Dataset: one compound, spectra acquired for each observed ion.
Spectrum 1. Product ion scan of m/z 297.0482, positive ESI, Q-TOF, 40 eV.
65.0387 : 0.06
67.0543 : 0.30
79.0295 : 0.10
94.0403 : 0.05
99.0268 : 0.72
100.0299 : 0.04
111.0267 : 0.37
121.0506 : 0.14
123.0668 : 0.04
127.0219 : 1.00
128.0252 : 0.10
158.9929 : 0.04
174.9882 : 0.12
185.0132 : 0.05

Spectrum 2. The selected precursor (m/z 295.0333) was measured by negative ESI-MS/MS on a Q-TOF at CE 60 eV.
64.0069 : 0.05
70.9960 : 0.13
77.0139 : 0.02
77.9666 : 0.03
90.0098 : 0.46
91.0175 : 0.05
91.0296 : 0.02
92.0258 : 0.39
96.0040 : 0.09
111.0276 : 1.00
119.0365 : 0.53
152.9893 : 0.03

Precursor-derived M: 296.0409 from 297.0482 as [M+H]+; 296.0406 from 295.0333 as [M-H]-.
{"formula": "C11H12N4O2S2", "fragments": "from the [M-H]- precursor, 119.0365 C5H3N4-, 111.0276 C6H7S-, 96.0040 C5H4S-, 92.0258 C4H2N3-, 90.0098 C4N3-", "smiles": "Cc1cc(S(=O)(=O)Nc2c(C#N)cnn2C)sc1C"}
